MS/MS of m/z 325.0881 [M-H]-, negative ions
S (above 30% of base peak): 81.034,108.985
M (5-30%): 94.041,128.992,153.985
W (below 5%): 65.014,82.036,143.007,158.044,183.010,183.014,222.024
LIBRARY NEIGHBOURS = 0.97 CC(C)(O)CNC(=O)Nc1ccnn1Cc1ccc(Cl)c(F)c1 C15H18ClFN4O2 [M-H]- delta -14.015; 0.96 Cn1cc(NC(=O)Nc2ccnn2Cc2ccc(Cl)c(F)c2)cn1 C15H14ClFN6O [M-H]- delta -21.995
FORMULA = C14H16ClFN4O2
SMILES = CC(CO)NC(=O)Nc1ccnn1Cc1ccc(Cl)c(F)c1
INSTRUMENT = Bruker timsTOF Pro 2
COLLISION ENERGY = 60 eV
CCS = 174.9
